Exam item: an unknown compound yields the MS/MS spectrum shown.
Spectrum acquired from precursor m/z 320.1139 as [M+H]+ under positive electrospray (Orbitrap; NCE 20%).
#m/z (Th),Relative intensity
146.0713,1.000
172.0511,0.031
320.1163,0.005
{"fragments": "172.0511 C9H6N3O+, 146.0713 C8H8N3+", "formula": "C17H13N5O2", "rdbe": "14", "smiles": "n1c(C)oc2cc(NC(=O)Nc3ccnc4cccnc34)ccc12"}
